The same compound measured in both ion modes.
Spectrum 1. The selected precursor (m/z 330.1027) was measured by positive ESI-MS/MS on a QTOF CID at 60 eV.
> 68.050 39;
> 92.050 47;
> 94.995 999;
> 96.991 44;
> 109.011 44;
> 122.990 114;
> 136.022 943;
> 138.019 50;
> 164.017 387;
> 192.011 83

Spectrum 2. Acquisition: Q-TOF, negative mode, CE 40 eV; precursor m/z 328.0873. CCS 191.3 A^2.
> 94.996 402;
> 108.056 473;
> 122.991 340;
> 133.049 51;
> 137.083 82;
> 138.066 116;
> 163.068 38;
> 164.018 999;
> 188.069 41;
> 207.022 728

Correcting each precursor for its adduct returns 329.0954 from 330.1027 as [M+H]+; 329.0946 from 328.0873 as [M-H]-.
formula: C15H15N5O2S
fragments: from the [M-H]- precursor, 207.022 C9H7N2O2S-, 164.018 C8H6NOS-, 137.083 C6H9N4-, 108.056 C5H6N3-
smiles: Cc1nc(-c2cc(C(=O)NCc3nc(C4CC4)n[nH]3)co2)cs1
